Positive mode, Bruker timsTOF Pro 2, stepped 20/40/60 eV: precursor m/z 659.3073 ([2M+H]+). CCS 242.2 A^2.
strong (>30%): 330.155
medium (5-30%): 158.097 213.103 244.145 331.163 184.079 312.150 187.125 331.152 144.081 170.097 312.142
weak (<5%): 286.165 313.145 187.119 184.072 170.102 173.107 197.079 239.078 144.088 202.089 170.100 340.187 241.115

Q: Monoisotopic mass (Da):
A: 329.1488
Q: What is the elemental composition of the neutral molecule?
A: C16H19N5O3
Q: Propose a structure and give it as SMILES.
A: CCNC(=O)N1CCc2c(cccc2-n2nnc(C(=O)O)c2C)C1
